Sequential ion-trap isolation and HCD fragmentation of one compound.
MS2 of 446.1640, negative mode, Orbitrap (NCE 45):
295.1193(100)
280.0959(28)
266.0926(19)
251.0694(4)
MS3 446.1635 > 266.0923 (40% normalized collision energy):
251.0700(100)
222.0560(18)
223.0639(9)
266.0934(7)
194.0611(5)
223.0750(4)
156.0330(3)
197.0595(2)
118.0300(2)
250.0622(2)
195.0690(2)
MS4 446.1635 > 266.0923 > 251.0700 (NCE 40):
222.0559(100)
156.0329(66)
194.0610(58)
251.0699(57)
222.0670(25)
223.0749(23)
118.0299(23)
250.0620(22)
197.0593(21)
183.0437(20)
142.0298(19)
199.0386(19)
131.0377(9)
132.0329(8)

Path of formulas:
C24H21FN5O3- -(C9H9FN2O)-> C15H12N3O2- -(CH3)-> C14H9N3O2-
Precursor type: [M-H]-
MolecularFormula: C24H22FN5O3
Structure, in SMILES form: COc1ccc(-c2cc3nc4c(c(=O)n3[nH]2)CN(C(=O)NCc2cccc(F)c2)CC4)cc1
